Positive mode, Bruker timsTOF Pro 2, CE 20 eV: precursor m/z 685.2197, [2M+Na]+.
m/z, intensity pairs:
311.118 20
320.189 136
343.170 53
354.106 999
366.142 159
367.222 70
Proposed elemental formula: C16H17N3O5
